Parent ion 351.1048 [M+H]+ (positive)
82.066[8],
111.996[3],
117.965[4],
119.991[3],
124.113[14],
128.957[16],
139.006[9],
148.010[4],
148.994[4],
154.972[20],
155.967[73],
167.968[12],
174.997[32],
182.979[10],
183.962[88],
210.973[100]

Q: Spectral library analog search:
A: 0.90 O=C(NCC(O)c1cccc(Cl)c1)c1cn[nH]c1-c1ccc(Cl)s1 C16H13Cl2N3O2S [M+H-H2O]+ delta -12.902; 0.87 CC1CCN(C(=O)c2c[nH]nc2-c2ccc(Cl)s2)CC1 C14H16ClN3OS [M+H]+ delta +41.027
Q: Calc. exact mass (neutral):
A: 350.0968
Q: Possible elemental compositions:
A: C11H22ClF2N2O4P (+0.4 ppm), C16H19ClN4OS (+2.0 ppm), C14H18N6OS2 (-2.4 ppm), C12H24ClFO6S (+2.6 ppm), C17H14N6OS (+7.3 ppm); 110 CHNOPSFCl formulas within 10 ppm
Q: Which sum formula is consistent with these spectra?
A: C16H19ClN4OS
Q: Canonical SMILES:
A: CC1CC(NC(=O)c2c[nH]nc2-c2ccc(Cl)s2)CN1C1CC1
Q: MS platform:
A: Bruker timsTOF Pro 2
Q: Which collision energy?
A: 60 eV
Q: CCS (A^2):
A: 183.2
